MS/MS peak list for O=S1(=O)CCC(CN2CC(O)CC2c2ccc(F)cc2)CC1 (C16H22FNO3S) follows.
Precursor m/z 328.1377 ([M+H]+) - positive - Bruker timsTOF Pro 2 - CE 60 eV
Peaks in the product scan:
above 30% of base peak: 79.055 [C6H7+] 81.070 [C6H9+]
5-30%: 77.039 [C6H5+] 109.045 [C7H6F+] 127.055 146.053 [C10H7F+] 162.072 [C10H9FN+] 163.079
below 5%: 135.061 [C9H8F+] 145.045 [C10H6F+]
CCS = 176.4
